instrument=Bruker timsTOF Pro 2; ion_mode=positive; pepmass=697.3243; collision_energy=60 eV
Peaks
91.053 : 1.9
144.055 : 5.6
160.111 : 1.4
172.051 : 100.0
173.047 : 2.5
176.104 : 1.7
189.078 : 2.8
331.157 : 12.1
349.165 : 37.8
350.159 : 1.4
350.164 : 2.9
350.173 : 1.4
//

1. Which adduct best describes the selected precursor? [2M+H]+
2. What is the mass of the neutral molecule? 348.1586
3. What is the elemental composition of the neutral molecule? C20H20N4O2
4. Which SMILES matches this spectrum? O=C(c1cccc(-n2cncn2)c1)N1CCC(CO)(c2ccccc2)C1
